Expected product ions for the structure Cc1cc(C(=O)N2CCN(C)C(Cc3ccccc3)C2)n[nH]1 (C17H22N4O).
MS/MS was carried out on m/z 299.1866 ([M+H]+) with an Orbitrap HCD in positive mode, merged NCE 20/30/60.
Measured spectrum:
58.0649 104
95.0602 158
109.0394 209
146.0713 106
166.0975 999
228.1134 178
299.1870 459
